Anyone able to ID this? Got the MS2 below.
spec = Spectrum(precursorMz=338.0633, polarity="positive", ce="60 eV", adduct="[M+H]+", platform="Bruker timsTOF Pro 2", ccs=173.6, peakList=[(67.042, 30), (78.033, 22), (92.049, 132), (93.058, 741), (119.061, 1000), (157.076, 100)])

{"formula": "C14H15N3O3S2", "smiles": "CC(=O)NCc1ccc(S(=O)(=O)N2CCc3cnccc32)s1"}
